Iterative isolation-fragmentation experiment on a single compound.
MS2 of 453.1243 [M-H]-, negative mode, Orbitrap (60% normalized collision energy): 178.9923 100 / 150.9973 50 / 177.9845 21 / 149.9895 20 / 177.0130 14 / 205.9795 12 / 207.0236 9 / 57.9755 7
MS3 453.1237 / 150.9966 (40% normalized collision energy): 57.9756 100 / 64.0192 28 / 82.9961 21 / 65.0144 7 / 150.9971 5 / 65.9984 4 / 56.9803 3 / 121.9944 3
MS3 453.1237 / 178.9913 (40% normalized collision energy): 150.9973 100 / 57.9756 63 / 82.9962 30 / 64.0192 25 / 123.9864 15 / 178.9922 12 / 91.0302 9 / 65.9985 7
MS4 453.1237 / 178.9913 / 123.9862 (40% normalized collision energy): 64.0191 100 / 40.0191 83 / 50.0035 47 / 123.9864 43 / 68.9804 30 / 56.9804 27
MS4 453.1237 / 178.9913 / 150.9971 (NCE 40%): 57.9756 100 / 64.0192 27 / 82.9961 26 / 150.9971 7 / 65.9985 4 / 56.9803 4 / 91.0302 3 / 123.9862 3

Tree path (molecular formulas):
C22H21N4O5S-, minus C16H18N2O4 gives C6H3N2OS-
C22H21N4O5S-, minus C15H18N2O3 gives C7H3N2O2S-, minus C2HNO gives C5H2NOS-
C22H21N4O5S-, minus C15H18N2O3 gives C7H3N2O2S-, minus CO gives C6H3N2OS-
Question: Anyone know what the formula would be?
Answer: C22H22N4O5S
Question: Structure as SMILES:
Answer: Cn1ccc(C(=O)N2CCCCC2C(=O)Nc2nc3cc4c(cc3s2)OCCO4)cc1=O
